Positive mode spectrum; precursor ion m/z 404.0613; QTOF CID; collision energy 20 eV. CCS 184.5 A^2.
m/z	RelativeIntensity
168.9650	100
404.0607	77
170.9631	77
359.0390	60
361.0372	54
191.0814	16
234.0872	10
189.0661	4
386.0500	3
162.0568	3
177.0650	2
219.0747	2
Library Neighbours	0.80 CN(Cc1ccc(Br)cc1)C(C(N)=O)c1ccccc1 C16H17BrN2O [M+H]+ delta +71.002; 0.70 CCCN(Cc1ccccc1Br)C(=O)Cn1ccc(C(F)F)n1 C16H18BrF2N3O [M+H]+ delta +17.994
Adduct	[M+H]+
Formula	C18H18BrN3O3
Precursor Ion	C18H19BrN3O3+
Neutral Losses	CH3NO (formamide (or NH3 + CO)) to 359.0390
Groups	amide, tertiary amine, benzene ring, aryl bromide
Smiles	NC(=O)CN(CCn1c(=O)oc2ccccc21)Cc1ccc(Br)cc1
